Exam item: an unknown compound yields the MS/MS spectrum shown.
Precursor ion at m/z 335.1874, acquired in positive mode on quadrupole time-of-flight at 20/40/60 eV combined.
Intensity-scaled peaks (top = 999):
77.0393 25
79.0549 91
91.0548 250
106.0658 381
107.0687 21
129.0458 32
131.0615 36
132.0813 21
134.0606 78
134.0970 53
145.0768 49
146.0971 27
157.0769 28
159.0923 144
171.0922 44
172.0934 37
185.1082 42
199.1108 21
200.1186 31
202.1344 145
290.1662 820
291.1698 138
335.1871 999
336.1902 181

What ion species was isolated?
[M+H]+
Calculate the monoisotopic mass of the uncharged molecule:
334.1794
What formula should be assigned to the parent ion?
C20H23N4O+
m/z 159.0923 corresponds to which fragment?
C10H11N2+
Is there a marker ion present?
91.0548 = benzyl/tropylium
Empirical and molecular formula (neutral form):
C20H22N4O
Index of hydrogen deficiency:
12
Q: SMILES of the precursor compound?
N#Cc1ccccc1N1CCCN(C(C(N)=O)c2ccccc2)CC1
